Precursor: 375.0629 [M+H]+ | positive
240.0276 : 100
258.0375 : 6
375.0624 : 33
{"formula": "C15H13F3N2O4S", "groups": "amide; sulfone; benzene ring; pyridine; trifluoromethyl", "smiles": "O=C(c1cc2ccc(C(F)(F)F)cc2[nH]c1=O)N1CCS(=O)(=O)CC1", "instrument": "Bruker timsTOF Pro 2", "collision_energy": "20 eV", "ccs": "181.3"}
